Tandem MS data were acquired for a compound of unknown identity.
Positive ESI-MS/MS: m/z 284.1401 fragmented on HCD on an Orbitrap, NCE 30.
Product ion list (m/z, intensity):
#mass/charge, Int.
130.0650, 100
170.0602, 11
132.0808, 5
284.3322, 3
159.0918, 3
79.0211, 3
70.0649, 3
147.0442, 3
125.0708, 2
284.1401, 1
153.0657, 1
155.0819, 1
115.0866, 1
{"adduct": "[M+H]+", "formula": "C16H17N3O2", "smiles": "O=C1NC(Cc2c[nH]c3ccccc23)C(=O)N2CCCC12"}
